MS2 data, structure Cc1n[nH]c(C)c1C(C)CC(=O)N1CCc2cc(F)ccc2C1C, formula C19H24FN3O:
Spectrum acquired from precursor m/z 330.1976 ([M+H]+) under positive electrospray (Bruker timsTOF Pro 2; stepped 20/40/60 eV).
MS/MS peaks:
strong (>30%): 123.093 330.198
medium (5-30%): 109.046 149.077 165.103 166.103
weak (<5%): 82.066
